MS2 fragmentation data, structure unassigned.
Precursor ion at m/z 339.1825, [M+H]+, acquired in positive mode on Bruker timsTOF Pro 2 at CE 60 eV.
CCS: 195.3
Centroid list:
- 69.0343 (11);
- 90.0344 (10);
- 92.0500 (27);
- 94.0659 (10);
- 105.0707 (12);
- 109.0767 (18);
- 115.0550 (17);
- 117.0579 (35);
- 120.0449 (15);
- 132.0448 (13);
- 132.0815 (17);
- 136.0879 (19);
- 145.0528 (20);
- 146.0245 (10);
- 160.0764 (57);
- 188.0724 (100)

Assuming [M+H]+, what neutral mass results? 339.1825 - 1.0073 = 338.1752 Da.
Formula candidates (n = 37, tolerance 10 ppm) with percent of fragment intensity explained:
C16H23FN4O3 -0.6 ppm, 100%
C17H27N2O3P -2.1 ppm, 95%
C9H23FN10OS -2.6 ppm, 81%
C19H22N4O2 +2.8 ppm, 100%
C16H26N4O2S -7.2 ppm, 100%
Coverage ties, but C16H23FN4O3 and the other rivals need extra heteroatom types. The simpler C19H22N4O2 is right (+2.8 ppm; RDBE 11).
Major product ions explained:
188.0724 C11H10NO2+, loss of C8H13N3
160.0764 C10H10NO+, loss of C9H13N3O
136.0879 C7H10N3+, loss of C12H13NO2
117.0579 C8H7N+, loss of C11H16N3O2
92.0500 C6H6N+, loss of C13H17N3O2
Fragments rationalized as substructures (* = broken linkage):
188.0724 *C(=O)c1cccc(NC(=O)C2CC2)c1
160.0764 *c1cccc(NC(=O)C2CC2)c1
92.0500 *Nc1cccc(*)c1
Record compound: N-(2-tert-butylpyrimidin-5-yl)-3-cyclopropaneamidobenzamide [C19H22N4O2] CC(C)(C)c1ncc(NC(=O)c2cccc(NC(=O)C3CC3)c2)cn1
